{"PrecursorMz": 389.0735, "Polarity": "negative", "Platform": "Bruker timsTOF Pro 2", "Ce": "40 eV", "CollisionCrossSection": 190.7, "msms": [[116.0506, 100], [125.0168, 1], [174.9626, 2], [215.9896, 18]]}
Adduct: [M-H]-
Candidate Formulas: C19H19ClN2O3S (+0.7 ppm), C15H20FN2O5PS (-1.7 ppm), C17H16ClFN6S (-5.6 ppm); 199 CHNOPSFCl formulas within 10 ppm
Formula: C19H19ClN2O3S
Precursor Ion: C19H18ClN2O3S-
Rdbe: 11
Smiles: CC(NS(=O)(=O)c1ccc(Cl)cc1)C(=O)N1C2CCC1c1ccccc12
